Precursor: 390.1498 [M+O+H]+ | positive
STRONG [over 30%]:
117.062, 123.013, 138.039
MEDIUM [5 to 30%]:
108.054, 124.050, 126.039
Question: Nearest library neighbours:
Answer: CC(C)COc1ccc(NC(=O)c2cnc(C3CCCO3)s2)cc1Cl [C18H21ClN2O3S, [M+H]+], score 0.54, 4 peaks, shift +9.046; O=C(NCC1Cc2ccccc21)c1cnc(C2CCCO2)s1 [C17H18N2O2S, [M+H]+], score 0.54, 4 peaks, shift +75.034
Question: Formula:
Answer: C19H23N3O3S
Question: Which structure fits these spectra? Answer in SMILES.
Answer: CNC(=O)COc1cccc(CC(=O)N2CCC(c3nccs3)CC2)c1
Question: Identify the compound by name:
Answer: N-methyl-2-(3-{2-oxo-2-[4-(1,3-thiazol-2-yl)piperidin-1-yl]ethyl}phenoxy)acetamide
Question: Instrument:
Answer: Bruker timsTOF Pro 2
Question: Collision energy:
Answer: 60 eV
